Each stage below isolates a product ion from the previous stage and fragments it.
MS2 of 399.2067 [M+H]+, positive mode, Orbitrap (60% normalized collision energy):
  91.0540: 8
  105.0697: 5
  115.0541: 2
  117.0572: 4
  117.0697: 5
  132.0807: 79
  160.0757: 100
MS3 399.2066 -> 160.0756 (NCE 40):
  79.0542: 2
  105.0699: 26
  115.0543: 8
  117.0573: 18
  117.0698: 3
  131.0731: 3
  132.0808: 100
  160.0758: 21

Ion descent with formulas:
C26H27N2O2+ -(C16H17NO)-> C10H10NO+
Question: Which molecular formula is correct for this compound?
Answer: C26H26N2O2
Question: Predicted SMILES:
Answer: CC(NC(=O)C(Cc1ccccc1)Cc1ccccc1)c1ccc2c(c1)CC(=O)N2
